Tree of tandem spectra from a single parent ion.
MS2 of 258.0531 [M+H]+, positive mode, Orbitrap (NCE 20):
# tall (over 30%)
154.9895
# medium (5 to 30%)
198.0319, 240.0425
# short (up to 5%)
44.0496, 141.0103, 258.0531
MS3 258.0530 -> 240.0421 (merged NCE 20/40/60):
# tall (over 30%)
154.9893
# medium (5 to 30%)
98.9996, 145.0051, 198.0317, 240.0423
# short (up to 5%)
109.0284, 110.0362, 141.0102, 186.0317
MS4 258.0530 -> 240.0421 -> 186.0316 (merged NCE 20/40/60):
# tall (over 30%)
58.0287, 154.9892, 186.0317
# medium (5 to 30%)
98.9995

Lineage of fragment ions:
C11H13ClNO4+ -(H2O)-> C11H11ClNO3+ -(C3H2O)-> C8H9ClNO2+
Which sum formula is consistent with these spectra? C11H12ClNO4
Annotated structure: O=C(O)CCN(C)C(=O)c1cc(O)ccc1Cl
